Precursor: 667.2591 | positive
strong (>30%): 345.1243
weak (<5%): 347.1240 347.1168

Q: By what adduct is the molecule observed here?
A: [2M+Na]+
Q: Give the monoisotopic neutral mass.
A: 322.1351
Q: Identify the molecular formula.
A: C16H22N2O3S
Q: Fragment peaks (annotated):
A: 345.1243 C16H22N2NaO3S+
Q: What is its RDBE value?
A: 7
Q: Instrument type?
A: Bruker timsTOF Pro 2
Q: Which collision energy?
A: stepped 20/40/60 eV
Q: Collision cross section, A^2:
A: 266.7
